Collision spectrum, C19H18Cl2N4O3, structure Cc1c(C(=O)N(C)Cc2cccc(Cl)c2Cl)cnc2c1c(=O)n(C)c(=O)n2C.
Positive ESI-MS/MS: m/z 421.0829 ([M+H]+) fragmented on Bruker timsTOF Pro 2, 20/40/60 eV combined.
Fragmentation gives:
158.977	100
421.083	66
232.071	51
175.050	10
123.000	10
147.055	9
204.077	7
245.103	6
119.060	3
